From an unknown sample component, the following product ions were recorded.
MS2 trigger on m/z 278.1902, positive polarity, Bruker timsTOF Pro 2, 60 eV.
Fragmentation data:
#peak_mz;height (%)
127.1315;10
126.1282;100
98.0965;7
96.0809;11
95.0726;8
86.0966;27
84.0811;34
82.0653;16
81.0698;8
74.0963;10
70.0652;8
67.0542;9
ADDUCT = [M+H]+
FORMULA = C12H27N3O2S
SMILES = CCN(CC)CCCC1CCN(S(N)(=O)=O)CC1
